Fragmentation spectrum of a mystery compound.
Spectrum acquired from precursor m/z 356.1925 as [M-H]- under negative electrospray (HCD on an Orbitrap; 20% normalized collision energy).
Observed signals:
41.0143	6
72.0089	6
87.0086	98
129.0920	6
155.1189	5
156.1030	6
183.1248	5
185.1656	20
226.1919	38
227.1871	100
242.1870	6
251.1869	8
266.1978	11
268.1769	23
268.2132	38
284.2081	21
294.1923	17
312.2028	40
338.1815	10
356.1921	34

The [M-H]- assignment implies a neutral mass of 356.1925 + 1.0073 = 357.1998 Da.
Searched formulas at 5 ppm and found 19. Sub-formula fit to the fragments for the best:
C14H30F2N3O3P +1.4 ppm, 72%
C10H28ClN9O3 -1.6 ppm, 60%
C13H26F3N5O3 +2.8 ppm, 68%
C13H29F2N5O2S -3.4 ppm, 87%
C15H27N5O5 -4.0 ppm, 100%
C13H29F2N5O2S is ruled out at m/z 294.1923, a fragment that C15H27N5O5 explains as C14H24N5O2-.
C15H27N5O5 explains the most fragment signal, so it is taken as the formula (-4.0 ppm, 5 rings plus double bonds).
Interpreting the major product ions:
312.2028 C14H26N5O3-, loss of carbon dioxide (CO2)
294.1923 C14H24N5O2-, loss of CH2O3
284.2081 C13H26N5O2-, loss of C2O3
268.2132 C13H26N5O-, loss of C2O4
268.1769 C12H22N5O2-, loss of C3H4O3
266.1978 C13H24N5O-, loss of C2H2O4
227.1871 C11H23N4O-, loss of C4H3NO4
185.1656 C10H21N2O-, loss of C5H5N3O4
87.0086 C3H3O3-, loss of C12H23N5O2
Bond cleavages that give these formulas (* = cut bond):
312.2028 *C1OC1C(=O)NC(CC(C)C)C(=O)NCCCCN=C(N)N
284.2081 *C(*)C(=O)NC(CC(C)C)C(=O)NCCCCN=C(N)N
268.1769 *C(=O)NC(CC(C)C)C(=O)NCCCCN=C(N)N
227.1871 *C(CC(C)C)C(=O)NCCCCN=C(N)N
Class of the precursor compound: Oxirane carboxylic acids and derivatives
The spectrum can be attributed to (2S,3S)-3-[[(2S)-1-(4-carbamimidamidobutylamino)-4-methyl-1-oxopentan-2-yl]carbamoyl]oxirane-2-carboxylic acid, C15H27N5O5, CC(C)CC(NC(=O)C1OC1C(=O)O)C(=O)NCCCCN=C(N)N.
Configuration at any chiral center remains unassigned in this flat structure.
